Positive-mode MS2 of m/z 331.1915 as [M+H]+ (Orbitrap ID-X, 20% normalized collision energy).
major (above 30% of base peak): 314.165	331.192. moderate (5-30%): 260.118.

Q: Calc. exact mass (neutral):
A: 330.1844
Q: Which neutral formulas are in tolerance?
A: C21H22N4 (-0.7 ppm), C10H27FN6O3S (-2.2 ppm), C18H31FS2 (-2.7 ppm), C11H28FN4O4P (+3.0 ppm); 17 CHNOPSFCl formulas within 5 ppm
Q: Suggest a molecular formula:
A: C21H22N4
Q: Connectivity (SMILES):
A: NC1CCN(c2cnc(-c3ccccc3)c(-c3ccccc3)n2)CC1
Q: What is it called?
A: 1-(5,6-DIPHENYLPYRAZIN-2-YL)PIPERIDIN-4-AMINE
